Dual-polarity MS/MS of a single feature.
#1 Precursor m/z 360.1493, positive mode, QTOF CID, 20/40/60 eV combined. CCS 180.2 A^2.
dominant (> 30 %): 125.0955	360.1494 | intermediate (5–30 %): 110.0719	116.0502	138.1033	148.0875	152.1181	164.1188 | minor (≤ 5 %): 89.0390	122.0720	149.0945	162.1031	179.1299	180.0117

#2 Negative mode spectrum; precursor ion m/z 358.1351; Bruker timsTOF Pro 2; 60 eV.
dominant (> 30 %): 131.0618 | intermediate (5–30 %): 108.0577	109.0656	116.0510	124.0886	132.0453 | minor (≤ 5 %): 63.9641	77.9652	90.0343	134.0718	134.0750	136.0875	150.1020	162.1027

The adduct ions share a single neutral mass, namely 359.1420 from 360.1493 as [M+H]+, 359.1424 from 358.1351 as [M-H]-.
Formula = C17H21N5O2S
Fragments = from the [M-H]- precursor, 150.1020 C8H12N3-, 131.0618 C8H7N2-, 124.0886 C6H10N3-, 116.0510 C8H6N-, 108.0577 C5H6N3-
Smiles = O=S(=O)(NC1CCc2nnc(C(C)C)n2C1)c1cccc(C)c1C#N
